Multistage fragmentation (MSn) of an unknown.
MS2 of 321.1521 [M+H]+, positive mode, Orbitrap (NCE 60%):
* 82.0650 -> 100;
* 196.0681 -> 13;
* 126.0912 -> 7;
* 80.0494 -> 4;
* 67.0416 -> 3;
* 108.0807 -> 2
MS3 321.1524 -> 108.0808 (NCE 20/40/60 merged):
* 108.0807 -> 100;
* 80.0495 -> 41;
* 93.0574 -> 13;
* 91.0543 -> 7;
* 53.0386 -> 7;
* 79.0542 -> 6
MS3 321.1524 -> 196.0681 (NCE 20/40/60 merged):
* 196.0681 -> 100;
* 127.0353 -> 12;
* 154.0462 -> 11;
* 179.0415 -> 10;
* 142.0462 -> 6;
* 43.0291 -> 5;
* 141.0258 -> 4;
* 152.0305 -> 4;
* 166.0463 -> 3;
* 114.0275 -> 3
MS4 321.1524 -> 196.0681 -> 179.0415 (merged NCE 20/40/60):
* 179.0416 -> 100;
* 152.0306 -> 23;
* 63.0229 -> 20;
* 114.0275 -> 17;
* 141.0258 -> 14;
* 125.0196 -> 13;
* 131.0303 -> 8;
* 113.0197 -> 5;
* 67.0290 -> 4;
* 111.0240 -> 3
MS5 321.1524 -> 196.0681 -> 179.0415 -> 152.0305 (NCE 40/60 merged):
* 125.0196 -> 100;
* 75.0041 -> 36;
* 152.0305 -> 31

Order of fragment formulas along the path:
C16H19F2N4O+ -(C9H9F2N3O)-> C7H10N+
C16H19F2N4O+ -(C7H11NO)-> C9H8F2N3+ -(H3N)-> C9H5F2N2+ -(CHN)-> C8H4F2N+
Formula	C16H18F2N4O
Smiles	O=C(CCC1CCNC1)Nc1cc(-c2cc(F)cc(F)c2)[nH]n1
